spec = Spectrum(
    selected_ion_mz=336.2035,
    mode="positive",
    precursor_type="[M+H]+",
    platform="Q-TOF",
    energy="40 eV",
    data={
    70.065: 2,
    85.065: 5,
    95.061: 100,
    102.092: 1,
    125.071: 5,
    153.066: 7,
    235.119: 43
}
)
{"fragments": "235.119 C11H15N4O2+; 153.066 C7H9N2O2+; 125.071 C6H9N2O+; 95.061 C5H7N2+; 85.065 C5H9O+", "formula": "C16H25N5O3", "rdbe": "7", "smiles": "COCC1CCN1C(=O)NC1CCCN(Cc2nccn2C)C1=O", "name": "2-(methoxymethyl)-N-{1-[(1-methyl-1H-imidazol-2-yl)methyl]-2-oxopiperidin-3-yl}azetidine-1-carboxamide"}
